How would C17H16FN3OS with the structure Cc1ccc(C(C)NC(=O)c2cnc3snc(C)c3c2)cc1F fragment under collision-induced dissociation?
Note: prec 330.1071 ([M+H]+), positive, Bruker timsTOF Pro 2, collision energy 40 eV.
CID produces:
++, 5-30%:
137.077 [C9H10F+] / 149.017 / 151.033 / 152.088 [C9H11FN+] / 167.028 / 177.013 / 179.028
+++, above 30% of base peak:
194.039 [C8H8N3OS+]
